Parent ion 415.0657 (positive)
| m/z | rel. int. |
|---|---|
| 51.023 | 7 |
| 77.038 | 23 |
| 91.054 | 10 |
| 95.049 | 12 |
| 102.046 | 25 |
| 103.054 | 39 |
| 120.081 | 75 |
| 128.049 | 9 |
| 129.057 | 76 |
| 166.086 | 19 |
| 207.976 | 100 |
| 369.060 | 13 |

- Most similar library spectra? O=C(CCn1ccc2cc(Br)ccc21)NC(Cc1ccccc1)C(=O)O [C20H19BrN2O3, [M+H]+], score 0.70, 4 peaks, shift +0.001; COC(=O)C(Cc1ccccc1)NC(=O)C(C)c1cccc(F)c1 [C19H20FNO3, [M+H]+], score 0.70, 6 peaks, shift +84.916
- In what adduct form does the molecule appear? [M+H]+
- Give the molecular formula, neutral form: C20H19BrN2O3
- Parent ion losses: CH2O2 (formic acid (or H2O + CO)) to 369.060
- Superclass/class: Carboxylic acids and derivatives / Amino acids, peptides, and analogues
- Elucidated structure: O=C(CCn1ccc2c(Br)cccc21)NC(Cc1ccccc1)C(=O)O
- Which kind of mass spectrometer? Orbitrap ID-X, MSn scans merged into one pseudo-MS2
- Which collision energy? NCE 20/30/40/60 merged
